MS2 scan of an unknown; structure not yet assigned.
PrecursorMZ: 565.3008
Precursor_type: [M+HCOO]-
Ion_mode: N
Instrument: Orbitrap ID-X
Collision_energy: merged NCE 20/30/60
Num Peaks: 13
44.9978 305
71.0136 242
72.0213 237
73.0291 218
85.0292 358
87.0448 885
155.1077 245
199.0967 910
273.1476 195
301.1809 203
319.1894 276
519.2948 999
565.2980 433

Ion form [M+HCOO]-; neutral M computed as 565.3008 - 44.9982 = 520.3026.
5 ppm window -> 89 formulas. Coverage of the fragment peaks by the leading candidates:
C28H39F3N4O2 +0.2 ppm, 100%
C26H36N10O2 +0.6 ppm, 100%
C30H45FO4S +0.6 ppm, 100%
C29H44O8 -2.0 ppm, 100%
Parsimony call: C29H44O8 (-2.0 ppm, RDBE 8) beats C26H36N10O2, which covers the fragments equally but needs more heteroatom kinds.
Interpretation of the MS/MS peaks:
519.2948 C29H43O8-, loss of formic acid from the adduct (CH2O2)
319.1894 C19H27O4-, loss of C11H18O6
199.0967 C10H15O4-, loss of C20H30O6
155.1077 C9H15O2-, loss of C21H30O8
87.0448 C4H7O2-, loss of C26H38O8
85.0292 C4H5O2-, loss of C26H40O8
44.9978 CHO2-, loss of C29H44O8
Portions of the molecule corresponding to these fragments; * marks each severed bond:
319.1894 *C1CCC2(O)C3=CC(=O)C4CC(O)C(O)CC4(C)C3CCC12C
199.0967 *C(C)(O)C(O)CC1C(C)OC(=O)C1C
Biosynthetic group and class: Terpenoids > Steroids
Where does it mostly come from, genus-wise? Ajuga
Which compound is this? Cyasterone, C29H44O8, SMILES C12(O)CCC(C(C)(O)C(O)CC3C(C)OC(=O)C3C)C1(C)CCC1C2=CC(=O)C2CC(O)C(O)CC21C.
